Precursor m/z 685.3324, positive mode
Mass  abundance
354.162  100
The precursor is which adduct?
[2M+Na]+
Enter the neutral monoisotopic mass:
331.1718
Give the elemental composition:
C18H25N3OS
What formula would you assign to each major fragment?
354.162 C18H25N3NaOS+
Instrument:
Bruker timsTOF Pro 2
Which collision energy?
60 eV
Collision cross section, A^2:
256.7
